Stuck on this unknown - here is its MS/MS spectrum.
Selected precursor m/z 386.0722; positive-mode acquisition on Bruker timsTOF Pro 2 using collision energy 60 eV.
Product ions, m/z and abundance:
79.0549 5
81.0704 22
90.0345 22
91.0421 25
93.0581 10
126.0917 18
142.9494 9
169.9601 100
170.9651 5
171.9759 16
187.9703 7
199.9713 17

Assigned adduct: [M+H]+. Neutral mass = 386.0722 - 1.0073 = 385.0649 Da.
The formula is C15H20BrN3O4 (+3.1 ppm, RDBE 7).
Reading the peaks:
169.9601 C6H5BrN+, loss of C9H16N2O4
126.0917 C7H12NO+, loss of C8H9BrN2O3
91.0421 C6H5N+, loss of C9H16BrN2O4
90.0345 C6H4N+, loss of C9H17BrN2O4
81.0704 C6H9+, loss of C9H12BrN3O4
Observed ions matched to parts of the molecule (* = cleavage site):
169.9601 *Cc1cc(Br)cnc1*
81.0704 *C1CCC(*)CC1
Answer: C15H20BrN3O4, O=C(NCc1cc(Br)cnc1OC)NC1CCC(C(=O)O)CC1
